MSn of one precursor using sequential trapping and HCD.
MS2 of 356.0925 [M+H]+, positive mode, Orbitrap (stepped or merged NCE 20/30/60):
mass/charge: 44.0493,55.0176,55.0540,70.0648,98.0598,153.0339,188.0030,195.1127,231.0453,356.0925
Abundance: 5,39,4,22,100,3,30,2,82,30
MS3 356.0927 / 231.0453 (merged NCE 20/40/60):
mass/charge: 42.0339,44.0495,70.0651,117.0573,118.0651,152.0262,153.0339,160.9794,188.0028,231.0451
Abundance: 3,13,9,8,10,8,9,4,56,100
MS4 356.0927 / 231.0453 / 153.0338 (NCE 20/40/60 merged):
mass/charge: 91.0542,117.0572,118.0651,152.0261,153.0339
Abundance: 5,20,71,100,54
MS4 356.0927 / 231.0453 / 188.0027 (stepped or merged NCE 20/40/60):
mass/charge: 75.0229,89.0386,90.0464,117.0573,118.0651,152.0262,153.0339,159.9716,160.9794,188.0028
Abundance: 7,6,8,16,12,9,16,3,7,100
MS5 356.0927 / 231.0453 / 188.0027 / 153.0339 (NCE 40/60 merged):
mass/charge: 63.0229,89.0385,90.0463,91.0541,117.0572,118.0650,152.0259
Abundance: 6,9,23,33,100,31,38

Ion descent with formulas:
C16H20Cl2N3O2+, minus C6H7NO2 gives C10H13Cl2N2+, minus C2H5ClN gives C8H8ClN+
C16H20Cl2N3O2+, minus C6H7NO2 gives C10H13Cl2N2+, minus C2H5N gives C8H8Cl2N+, minus Cl gives C8H8ClN+
Formula	C16H19Cl2N3O2
Smiles	O=C1CCCC(C(=O)N2CCN(c3c(Cl)cccc3Cl)CC2)N1
